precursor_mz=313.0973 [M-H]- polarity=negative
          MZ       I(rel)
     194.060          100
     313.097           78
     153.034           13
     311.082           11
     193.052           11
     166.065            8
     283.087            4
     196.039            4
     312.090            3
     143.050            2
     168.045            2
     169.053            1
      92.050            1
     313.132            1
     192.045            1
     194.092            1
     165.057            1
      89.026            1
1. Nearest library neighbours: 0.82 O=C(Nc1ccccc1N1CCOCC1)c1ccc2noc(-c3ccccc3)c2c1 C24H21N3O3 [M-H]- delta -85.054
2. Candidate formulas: C12H18N4O4S (-1.0 ppm), C10H12F2N8O2 (-1.8 ppm), C13H11FN8O (+1.9 ppm), C20H14N2O2 (-3.0 ppm); 27 CHNOPSFCl formulas within 5 ppm
3. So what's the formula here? C20H14N2O2
4. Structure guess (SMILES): c1(C(=O)Nc2ccccc2)ccc2noc(-c3ccccc3)c2c1
5. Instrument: Orbitrap ID-X
6. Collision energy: stepped or merged NCE 20/30/60
